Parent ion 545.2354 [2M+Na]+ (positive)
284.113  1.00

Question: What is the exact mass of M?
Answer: 261.1226
Question: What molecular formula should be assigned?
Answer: C12H15N5O2
Question: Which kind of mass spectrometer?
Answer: Bruker timsTOF Pro 2
Question: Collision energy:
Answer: 20/40/60 eV combined
Question: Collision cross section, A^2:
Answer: 228.0
